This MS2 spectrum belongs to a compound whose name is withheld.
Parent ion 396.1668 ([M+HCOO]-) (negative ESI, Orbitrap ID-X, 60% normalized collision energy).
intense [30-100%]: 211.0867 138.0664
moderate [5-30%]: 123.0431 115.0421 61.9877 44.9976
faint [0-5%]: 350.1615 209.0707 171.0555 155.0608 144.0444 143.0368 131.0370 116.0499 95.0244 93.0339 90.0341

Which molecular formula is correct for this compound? C19H21N5O2
Report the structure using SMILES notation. c1ncc(OC2CCN(C(=O)c3ccc4[nH]ccc4c3)C2)nc1N(C)C
